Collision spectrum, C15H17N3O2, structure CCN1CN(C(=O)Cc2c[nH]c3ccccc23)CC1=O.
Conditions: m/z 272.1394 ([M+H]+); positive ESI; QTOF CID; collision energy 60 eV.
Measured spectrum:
strong (>30%): 130.0659 [C9H8N+]
medium (5-30%): 128.0502 [C9H6N+] 103.0549 77.0389 [C6H5+]
weak (<5%): 115.0545 [C9H7+]
Collision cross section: 167.1
